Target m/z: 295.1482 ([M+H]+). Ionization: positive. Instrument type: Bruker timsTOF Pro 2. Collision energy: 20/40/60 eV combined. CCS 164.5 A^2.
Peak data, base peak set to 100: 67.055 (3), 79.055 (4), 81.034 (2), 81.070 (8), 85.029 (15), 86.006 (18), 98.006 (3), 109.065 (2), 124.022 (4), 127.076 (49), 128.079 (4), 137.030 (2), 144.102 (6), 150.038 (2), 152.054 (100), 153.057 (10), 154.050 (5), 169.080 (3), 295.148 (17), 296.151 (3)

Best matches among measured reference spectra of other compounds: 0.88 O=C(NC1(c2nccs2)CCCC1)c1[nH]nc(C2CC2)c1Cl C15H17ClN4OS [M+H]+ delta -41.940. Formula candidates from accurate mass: C10H17F3N6O (-2.3 ppm), C15H22N2O2S (+2.5 ppm), C12H21ClF2N4 (-4.6 ppm); 24 CHNOPSFCl formulas within 10 ppm. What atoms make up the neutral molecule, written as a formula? C15H22N2O2S. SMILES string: O=C(CCC1CCCO1)NC1(c2nccs2)CCCC1. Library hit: 3-(oxolan-2-yl)-N-[1-(1,3-thiazol-2-yl)cyclopentyl]propanamide.
